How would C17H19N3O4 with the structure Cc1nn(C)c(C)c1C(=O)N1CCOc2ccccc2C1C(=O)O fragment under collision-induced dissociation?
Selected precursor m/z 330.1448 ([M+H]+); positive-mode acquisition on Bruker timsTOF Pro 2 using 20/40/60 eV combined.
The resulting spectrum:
Low, ≤ 5 %	131.0495 [C9H7O+] 180.1139 [C9H14N3O+]
Mid, 5–30 %	110.0841 [C6H10N2+] 111.0921 [C6H11N2+] 148.0764 [C9H10NO+] 192.0666 [C10H10NO3+]
High, > 30 %	137.0715 [C7H9N2O+] 330.1455 [C17H20N3O4+]
Ion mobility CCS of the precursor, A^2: 177.0
